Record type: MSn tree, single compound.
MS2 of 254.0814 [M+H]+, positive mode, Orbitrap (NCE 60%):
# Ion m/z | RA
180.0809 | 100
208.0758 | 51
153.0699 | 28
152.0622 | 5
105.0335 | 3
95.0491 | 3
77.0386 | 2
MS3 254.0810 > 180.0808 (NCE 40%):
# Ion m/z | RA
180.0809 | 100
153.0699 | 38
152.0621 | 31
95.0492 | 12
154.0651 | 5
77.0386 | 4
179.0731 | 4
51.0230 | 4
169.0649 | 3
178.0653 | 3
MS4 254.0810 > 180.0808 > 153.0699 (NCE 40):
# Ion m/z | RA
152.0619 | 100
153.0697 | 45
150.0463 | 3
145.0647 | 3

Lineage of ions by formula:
C15H12NO3+ -(C2H2O3)-> C13H10N+ -(CHN)-> C12H9+
{"formula": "C15H11NO3", "smiles": "O=C(O)Cc1cccc2oc(-c3ccccc3)nc12"}
